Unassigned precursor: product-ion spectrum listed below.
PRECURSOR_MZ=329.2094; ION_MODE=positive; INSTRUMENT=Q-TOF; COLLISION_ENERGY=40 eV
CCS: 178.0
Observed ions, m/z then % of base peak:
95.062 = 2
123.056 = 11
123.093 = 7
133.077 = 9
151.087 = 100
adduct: [M+H]+
neutral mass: 328.2012
precursor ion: C17H25N6O+
fragments: 151.087 C8H11N2O+; 133.077 C8H9N2+; 123.093 C7H11N2+
formula: C17H24N6O
rdbe: 9
groups: amide; aniline nitrogen; piperidine; pyrazole; pyrimidine
smiles: c1(C2CCCN(C(=O)c3cn(C)nc3C(C)C)C2)ccnc(N)n1
